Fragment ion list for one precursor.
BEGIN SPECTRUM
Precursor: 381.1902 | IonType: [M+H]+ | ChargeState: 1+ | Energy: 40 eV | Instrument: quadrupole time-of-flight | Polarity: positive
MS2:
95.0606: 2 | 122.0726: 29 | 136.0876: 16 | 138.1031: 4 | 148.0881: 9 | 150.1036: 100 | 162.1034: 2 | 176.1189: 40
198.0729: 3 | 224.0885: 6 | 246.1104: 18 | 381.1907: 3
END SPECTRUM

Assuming [M+H]+, what neutral mass results? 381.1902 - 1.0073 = 380.1829 Da.
71 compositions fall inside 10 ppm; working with C19H23F3N4O (+1.4 ppm; RDBE 9).
Subformula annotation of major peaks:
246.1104 C12H15F3NO+, loss of C7H9N3
224.0885 C12H12F2NO+, loss of C7H12FN3
138.1031 C7H12N3+, loss of C12H12F3NO
Solution: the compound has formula C19H23F3N4O and SMILES c1cc(N2CCCN(CCOc3ccccc3C(F)(F)F)CC2)nnc1C.
